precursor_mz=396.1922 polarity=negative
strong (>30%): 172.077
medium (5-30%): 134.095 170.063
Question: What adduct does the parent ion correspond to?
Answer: [M+HCOO]-
Question: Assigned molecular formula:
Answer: C21H25N3O2
Question: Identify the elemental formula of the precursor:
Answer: C22H26N3O4-
Question: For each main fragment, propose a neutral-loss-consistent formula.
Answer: 172.077 C11H10NO-; 170.063 C11H8NO-
Question: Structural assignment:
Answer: CCCC(C(=O)NC(C)c1ccc2c(c1)CCC(=O)N2)c1ccccn1
Question: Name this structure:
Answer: N-[1-(2-oxo-1,2,3,4-tetrahydroquinolin-6-yl)ethyl]-2-(pyridin-2-yl)pentanamide
Question: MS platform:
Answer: Bruker timsTOF Pro 2
Question: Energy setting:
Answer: 40 eV
Question: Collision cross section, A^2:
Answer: 201.2
